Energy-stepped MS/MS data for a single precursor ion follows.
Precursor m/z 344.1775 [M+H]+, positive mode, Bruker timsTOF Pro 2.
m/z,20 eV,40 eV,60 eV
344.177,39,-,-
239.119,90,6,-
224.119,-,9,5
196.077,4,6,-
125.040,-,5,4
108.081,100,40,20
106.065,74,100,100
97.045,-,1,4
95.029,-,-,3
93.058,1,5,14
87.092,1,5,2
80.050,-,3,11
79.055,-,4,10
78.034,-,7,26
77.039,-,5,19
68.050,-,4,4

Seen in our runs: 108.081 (C7H10N+) tops the low-energy scan, 106.065 (C7H8N+) tops the high-energy scan.
Question: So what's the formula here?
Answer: C19H22FN3O2
Question: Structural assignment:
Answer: CC(c1cccnc1)N1CCN(C(=O)COc2ccccc2F)CC1
